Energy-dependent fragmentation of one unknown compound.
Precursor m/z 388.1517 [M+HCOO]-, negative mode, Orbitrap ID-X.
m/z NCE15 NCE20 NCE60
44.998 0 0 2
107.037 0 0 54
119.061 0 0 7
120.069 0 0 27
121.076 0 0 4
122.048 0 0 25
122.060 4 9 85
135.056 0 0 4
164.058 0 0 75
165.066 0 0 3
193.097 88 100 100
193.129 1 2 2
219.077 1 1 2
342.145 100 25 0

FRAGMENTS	342.145 C18H20N3O4-; 164.058 C8H8N2O2-; 122.060 C7H8NO-; 122.048 C6H6N2O-; 120.069 C7H8N2-; 107.037 C6H5NO-
FORMULA	C18H21N3O4
SMILES	CCOC(=O)c1cc(NC(=O)Nc2cccc(OC)c2)c(C)nc1C
